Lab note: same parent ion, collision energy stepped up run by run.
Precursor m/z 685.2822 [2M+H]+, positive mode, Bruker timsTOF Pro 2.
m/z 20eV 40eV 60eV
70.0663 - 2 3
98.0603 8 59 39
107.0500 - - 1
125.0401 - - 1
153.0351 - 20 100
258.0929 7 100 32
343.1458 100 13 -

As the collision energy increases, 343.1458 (C19H20FN2O3+) gives way to 153.0351 (C8H6FO2+) as the dominant ion.
FORMULA: C19H19FN2O3
SMILES: COc1cc(C(=O)Nc2ccc(CN3CCCC3=O)cc2)ccc1F
